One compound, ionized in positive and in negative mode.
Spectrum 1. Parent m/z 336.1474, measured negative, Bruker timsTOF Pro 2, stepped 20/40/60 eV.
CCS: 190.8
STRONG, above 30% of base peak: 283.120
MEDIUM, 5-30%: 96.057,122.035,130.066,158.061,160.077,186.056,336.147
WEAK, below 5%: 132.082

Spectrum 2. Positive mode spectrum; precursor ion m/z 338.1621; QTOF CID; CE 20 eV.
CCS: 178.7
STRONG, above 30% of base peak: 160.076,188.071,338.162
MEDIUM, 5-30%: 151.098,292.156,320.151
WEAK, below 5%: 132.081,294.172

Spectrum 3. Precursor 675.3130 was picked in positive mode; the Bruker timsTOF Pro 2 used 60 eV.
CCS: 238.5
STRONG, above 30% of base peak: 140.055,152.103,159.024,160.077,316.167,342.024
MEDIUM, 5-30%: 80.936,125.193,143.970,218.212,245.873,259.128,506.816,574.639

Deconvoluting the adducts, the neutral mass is 337.1547 from 336.1474 as [M-H]-; 337.1548 from 338.1621 as [M+H]+; 337.1529 from 675.3130 as [2M+H]+.
Question: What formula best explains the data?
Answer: C18H19N5O2
Question: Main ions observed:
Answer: from the [M+H]+ precursor, 320.151 C18H18N5O+; 292.156 C17H18N5+; 188.071 C11H10NO2+; 160.076 C10H10NO+; 151.098 C7H11N4+
Question: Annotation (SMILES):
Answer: Cc1cc(NC(=O)C2CC(=O)N(C)c3ccccc32)nn1CCC#N
